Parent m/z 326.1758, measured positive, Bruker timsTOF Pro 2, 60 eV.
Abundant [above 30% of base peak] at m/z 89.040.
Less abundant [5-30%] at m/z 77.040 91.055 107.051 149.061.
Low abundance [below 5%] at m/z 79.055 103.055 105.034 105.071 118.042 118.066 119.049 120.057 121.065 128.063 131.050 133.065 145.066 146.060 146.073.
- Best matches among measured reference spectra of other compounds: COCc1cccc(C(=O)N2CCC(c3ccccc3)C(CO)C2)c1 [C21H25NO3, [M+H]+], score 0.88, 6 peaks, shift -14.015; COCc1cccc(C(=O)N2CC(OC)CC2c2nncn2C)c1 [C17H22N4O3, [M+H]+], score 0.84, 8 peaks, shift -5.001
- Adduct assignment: [M+H]+
- So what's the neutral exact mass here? 325.1678
- Which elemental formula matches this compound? C20H23NO3
- For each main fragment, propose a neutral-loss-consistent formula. 149.061 C9H9O2+; 107.051 C7H7O+; 91.055 C7H7+; 89.040 C7H5+; 77.040 C6H5+
- Key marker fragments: 91.055 = benzyl/tropylium, 77.040 = phenyl
- Structure, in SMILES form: COCc1ccc(C(=O)N2CCC(c3ccc(O)cc3)CC2)cc1
